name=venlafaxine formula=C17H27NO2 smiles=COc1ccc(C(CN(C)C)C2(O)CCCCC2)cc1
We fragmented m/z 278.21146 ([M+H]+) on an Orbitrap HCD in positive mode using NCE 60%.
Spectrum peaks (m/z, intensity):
42.03376 22
58.06496 999
79.05407 22
91.05408 70
121.06466 199
147.08038 47
